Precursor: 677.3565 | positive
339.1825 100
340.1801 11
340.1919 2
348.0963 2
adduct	[2M+H]+
formula	C19H22N4O2
fragments	339.1825 C19H23N4O2+
instrument	Bruker timsTOF Pro 2
collision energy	20 eV
